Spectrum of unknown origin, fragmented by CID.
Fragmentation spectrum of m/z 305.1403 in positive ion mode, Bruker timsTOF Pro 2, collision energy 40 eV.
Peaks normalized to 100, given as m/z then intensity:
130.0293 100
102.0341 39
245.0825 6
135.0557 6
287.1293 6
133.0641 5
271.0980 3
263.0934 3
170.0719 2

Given [M+H]+, one obtains M = 305.1403 - 1.0073 = 304.1330 Da.
35 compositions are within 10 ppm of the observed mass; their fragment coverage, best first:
C18H16N4O +2.0 ppm, 98%
C15H17FN4O2 -1.7 ppm, 89%
C15H20N4OS -9.1 ppm, 89%
Formula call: C18H16N4O | +2.0 ppm | RDBE 13
Here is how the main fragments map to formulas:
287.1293 C18H15N4+, loss of water (H2O)
271.0980 C17H11N4+, loss of CH6O
245.0825 C15H9N4+, loss of C3H8O
130.0293 C8H4NO+, loss of C10H13N3
102.0341 C7H4N+, loss of C11H13N3O
Fragment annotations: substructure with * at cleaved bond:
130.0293 *C(=O)c1ccc(C#N)cc1
102.0341 *c1ccc(C#N)cc1
The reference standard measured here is 4-cyano-N-(1-propyl-1H-1,3-benzodiazol-2-yl)benzamide, C18H16N4O, CCCn1c(NC(=O)c2ccc(C#N)cc2)nc2ccccc21.
